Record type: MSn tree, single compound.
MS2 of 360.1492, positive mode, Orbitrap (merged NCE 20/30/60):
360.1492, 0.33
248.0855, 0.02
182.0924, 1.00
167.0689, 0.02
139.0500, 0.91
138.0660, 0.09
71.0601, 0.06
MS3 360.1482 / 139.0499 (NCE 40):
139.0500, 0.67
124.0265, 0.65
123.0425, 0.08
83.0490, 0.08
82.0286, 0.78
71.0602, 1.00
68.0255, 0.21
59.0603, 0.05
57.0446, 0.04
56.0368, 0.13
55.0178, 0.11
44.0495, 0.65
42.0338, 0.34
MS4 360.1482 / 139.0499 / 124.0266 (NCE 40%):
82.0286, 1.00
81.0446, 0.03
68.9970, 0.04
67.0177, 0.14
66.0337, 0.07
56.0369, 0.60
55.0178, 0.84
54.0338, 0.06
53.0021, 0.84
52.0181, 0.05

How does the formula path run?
C17H22N5O2S+, minus C11H15N3S gives C6H7N2O2+, minus CH3 gives C5H4N2O2+
Question: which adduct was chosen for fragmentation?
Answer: [M+H]+
Question: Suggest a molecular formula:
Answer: C17H21N5O2S
Question: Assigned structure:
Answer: C(Cn1nc(C)c(-c2cccs2)c1C)NC(=O)c1cn(C)nc1OC
